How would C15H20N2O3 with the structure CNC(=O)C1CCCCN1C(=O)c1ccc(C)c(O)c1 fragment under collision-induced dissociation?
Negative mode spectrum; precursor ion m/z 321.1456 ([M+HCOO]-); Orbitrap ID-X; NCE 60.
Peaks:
41.9979, 37% | 44.9976, 69% | 106.0416, 15% | 107.0494, 100% | 128.0707, 21% | 132.0445, 70% | 138.0424, 25% | 146.0601, 18% | 164.0705, 55% | 167.0814, 44% | 216.1016, 43% | 218.1172, 57% | 226.0859, 14% | 231.1489, 14% | 242.0809, 23% | 244.0964, 79%
